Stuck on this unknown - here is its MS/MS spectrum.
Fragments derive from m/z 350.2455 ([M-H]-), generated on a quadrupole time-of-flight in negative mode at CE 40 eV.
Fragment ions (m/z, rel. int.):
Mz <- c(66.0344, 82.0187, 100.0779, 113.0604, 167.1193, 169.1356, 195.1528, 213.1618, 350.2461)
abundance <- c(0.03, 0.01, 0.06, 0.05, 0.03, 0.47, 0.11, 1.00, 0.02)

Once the [M-H]- adduct is accounted for, M = 350.2455 + 1.0073 = 351.2528 Da.
17 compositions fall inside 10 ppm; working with C19H33N3O3 (+1.7 ppm; RDBE 5).
Interpretation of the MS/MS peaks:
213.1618 C11H21N2O2-, loss of C8H11NO
195.1528 C11H19N2O-, loss of C8H13NO2
169.1356 C9H17N2O-, loss of C10H15NO2
100.0779 C5H10NO-, loss of C14H22N2O2
Matched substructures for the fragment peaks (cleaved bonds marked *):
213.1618 *NC(=O)C(C(C)C)N1CC(C)OC(C)C1
Result: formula C19H33N3O3, SMILES CCC(NC(=O)C(C(C)C)N1CC(C)OC(C)C1)c1c(C)noc1C
